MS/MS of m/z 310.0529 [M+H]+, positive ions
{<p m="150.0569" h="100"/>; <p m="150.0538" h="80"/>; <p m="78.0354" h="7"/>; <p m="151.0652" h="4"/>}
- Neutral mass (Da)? 309.0471
- Candidate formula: C14H12FNO4S
- Report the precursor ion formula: C14H13FNO4S+
- Which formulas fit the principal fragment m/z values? 150.0538 C8H8NO2+
- Detected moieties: aniline nitrogen; sulfonamide; benzene ring; aryl fluoride
- Give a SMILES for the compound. O=S(=O)(Nc1ccc2c(c1)OCCO2)c1ccccc1F
- MS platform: Bruker timsTOF Pro 2
- CE: 20 eV
